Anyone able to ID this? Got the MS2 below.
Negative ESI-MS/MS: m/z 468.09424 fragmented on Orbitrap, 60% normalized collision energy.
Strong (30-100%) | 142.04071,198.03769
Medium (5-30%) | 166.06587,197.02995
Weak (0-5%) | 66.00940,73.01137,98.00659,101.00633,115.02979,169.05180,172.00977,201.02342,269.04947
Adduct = [M-H]-
Formula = C25H19N5OS2
Rdbe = 19
Groups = amide, thioether, benzene ring, indole
Smiles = CCC(Sc1nnc2c(n1)[nH]c1ccccc12)C(=O)N1c2ccccc2Sc2ccccc21
Name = inauhzin
